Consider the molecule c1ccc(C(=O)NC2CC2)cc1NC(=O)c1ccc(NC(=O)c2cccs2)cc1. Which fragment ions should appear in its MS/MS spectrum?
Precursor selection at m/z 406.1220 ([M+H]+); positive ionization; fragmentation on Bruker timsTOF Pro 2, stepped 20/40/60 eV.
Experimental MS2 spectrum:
110.9902:48[C5H3OS+] 120.0446:4[C7H6NO+] 121.0288:19 146.0238:8[C8H4NO2+] 230.0275:56[C12H8NO2S+] 232.0254:4 239.0812:3[C14H11N2O2+] 278.1293:4[C17H16N3O+] 321.0691:6[C18H13N2O2S+] 349.0648:100[C19H13N2O3S+] 351.0637:10 406.1226:4[C22H20N3O3S+]
CCS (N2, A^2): 195.9
